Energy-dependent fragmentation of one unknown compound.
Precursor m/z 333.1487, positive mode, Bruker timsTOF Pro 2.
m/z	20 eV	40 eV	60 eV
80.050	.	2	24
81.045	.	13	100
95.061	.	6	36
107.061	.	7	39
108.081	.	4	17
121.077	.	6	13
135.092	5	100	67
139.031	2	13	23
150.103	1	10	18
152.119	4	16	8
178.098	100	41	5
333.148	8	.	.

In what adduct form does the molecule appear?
[M+H]+
Q: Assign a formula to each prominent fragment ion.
152.119 C8H14N3+; 150.103 C8H12N3+; 139.031 C8H8Cl+; 135.092 C8H11N2+; 121.077 C7H9N2+; 108.081 C7H10N+; 107.061 C6H7N2+; 95.061 C5H7N2+
Neutral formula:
C17H21ClN4O
Give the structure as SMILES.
Cc1ccc(Cl)cc1CNC(=O)N1CCC(c2ccn[nH]2)CC1
